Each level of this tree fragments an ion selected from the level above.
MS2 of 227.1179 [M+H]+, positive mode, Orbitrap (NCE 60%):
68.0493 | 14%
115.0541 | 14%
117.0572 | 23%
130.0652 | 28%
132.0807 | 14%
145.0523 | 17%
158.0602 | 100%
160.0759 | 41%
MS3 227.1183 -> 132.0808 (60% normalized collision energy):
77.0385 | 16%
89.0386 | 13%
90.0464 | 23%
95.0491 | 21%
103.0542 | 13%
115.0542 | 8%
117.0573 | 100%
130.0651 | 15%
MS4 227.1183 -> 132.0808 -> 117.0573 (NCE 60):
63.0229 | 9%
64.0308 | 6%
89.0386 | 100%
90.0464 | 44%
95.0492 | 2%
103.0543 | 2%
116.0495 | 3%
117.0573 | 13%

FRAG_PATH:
C14H15N2O+ -(C5H5NO)-> C9H10N+ -(CH3)-> C8H7N+
Formula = C14H14N2O
Class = 8-hydroxyquinolines
Smiles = C#CCN(C)Cc1ccc(O)c2ncccc12
